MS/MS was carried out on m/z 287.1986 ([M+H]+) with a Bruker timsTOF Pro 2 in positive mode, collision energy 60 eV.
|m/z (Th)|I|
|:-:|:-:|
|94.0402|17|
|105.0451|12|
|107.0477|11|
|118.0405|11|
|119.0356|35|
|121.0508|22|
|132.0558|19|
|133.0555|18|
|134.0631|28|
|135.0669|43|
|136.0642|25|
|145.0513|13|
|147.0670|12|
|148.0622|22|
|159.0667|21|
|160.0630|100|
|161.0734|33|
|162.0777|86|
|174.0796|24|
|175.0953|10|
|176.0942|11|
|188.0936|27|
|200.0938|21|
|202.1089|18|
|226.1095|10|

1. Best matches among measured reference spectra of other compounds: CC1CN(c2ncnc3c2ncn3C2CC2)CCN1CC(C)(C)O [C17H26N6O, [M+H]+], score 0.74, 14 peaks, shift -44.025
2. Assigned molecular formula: C15H22N6
3. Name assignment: 9-cyclopropyl-6-(3-propylpiperazin-1-yl)-9H-purine
4. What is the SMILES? CCCC1CN(c2ncnc3c2ncn3C2CC2)CCN1
